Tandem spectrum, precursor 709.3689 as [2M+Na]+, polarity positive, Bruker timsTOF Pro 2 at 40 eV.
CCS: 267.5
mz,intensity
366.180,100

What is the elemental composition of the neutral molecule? C19H25N3O3
